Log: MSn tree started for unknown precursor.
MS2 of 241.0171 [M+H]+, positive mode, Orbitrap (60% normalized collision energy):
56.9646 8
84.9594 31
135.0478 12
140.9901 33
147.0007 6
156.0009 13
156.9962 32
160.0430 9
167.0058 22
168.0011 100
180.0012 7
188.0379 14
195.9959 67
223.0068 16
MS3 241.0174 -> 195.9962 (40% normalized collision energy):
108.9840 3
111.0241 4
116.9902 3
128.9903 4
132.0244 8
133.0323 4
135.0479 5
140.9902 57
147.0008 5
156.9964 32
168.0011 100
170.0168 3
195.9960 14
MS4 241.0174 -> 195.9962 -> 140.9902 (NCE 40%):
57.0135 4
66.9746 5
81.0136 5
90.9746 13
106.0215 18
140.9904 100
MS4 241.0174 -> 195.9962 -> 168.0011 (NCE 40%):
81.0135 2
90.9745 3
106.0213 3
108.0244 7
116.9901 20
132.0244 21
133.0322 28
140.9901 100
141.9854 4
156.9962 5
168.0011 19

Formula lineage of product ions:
C10H7ClFN2O2+ -(CH3NO)-> C9H4ClFNO+ -(C2HNO)-> C7H3ClF+
C10H7ClFN2O2+ -(CH3NO)-> C9H4ClFNO+ -(CO)-> C8H4ClFN+
1. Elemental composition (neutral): C10H6ClFN2O2
2. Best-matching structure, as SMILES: O=C(O)c1cn[nH]c1-c1ccc(F)c(Cl)c1
